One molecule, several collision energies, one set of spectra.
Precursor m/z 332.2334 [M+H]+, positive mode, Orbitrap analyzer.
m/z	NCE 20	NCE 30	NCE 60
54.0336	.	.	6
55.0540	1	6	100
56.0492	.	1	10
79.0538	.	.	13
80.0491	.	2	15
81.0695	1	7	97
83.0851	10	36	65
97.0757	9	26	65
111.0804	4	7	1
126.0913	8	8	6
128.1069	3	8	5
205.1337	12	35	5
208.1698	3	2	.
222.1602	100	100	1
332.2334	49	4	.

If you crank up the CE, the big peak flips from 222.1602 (C12H20N3O+) to 55.0540 (C4H7+).
1. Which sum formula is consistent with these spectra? C19H29N3O2
2. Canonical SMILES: O=C(CC1CCCC1)NC1CCC(c2nc(CC3CC3)no2)CC1
